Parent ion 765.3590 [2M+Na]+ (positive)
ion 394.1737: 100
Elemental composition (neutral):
C20H25N3O4
Which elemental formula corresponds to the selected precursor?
C40H50N6NaO8+
Instrument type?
Bruker timsTOF Pro 2
Energy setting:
40 eV
CCS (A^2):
291.0
